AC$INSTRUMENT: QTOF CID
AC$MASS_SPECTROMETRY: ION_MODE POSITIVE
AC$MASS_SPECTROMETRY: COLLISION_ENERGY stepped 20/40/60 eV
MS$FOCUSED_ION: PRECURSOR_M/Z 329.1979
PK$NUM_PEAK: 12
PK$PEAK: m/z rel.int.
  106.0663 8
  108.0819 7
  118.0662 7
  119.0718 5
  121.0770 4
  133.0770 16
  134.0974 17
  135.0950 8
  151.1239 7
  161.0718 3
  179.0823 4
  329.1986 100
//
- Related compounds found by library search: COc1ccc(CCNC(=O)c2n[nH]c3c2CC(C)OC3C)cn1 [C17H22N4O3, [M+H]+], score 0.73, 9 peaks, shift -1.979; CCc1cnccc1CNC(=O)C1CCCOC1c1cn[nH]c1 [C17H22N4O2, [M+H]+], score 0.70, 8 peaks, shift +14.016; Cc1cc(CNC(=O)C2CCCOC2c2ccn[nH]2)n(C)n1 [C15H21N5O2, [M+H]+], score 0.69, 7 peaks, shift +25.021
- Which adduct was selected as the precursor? [M+H]+
- Candidate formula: C18H24N4O2
- Can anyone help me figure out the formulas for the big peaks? 179.0823 C9H11N2O2+, 151.1239 C9H15N2+, 134.0974 C9H12N+, 133.0770 C8H9N2+, 121.0770 C7H9N2+, 118.0662 C8H8N+, 108.0819 C7H10N+, 106.0663 C7H8N+
- Structure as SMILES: CCc1cnccc1C(C)NC(=O)c1c[nH]nc1C1CCOCC1
